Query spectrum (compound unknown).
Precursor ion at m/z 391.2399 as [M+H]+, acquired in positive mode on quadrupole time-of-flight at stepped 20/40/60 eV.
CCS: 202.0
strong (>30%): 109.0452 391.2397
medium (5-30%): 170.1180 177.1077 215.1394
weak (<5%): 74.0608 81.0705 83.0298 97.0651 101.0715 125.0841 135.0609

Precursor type [M+H]+; M(neutral) = 391.2399 - 1.0073 = 390.2326 Da.
A 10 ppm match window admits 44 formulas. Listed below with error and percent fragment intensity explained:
C15H31FN8OS +0.2 ppm, 100%
C22H31FN2O3 +1.9 ppm, 100%
C16H32FN6O2P +4.6 ppm, 100%
Rather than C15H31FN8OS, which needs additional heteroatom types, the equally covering C22H31FN2O3 is selected (+1.9 ppm, RDBE 8).
Main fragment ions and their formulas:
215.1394 C10H19N2O3+, loss of C12H13F
177.1077 C12H14F+, loss of C10H18N2O3
170.1180 C9H16NO2+, loss of C13H16FNO
135.0609 C9H8F+, loss of C13H24N2O3
109.0452 C7H6F+, loss of C15H26N2O3; fluorobenzyl
101.0715 C4H9N2O+, loss of C18H23FO2
97.0651 C6H9O+, loss of C16H23FN2O2
Bond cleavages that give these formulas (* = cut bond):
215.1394 *NC(=O)CN1CCOC2(CCOCC2)C1
177.1077 *C(c1ccc(F)cc1)C1CCCC1
170.1180 *CN1CCOC2(CCOCC2)C1
109.0452 *C(*)c1ccc(F)cc1
Identified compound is N-[cyclopentyl(4-fluorophenyl)methyl]-2-{1,9-dioxa-4-azaspiro[5.5]undecan-4-yl}acetamide; C22H31FN2O3; O=C(CN1CCOC2(CCOCC2)C1)NC(c1ccc(F)cc1)C1CCCC1
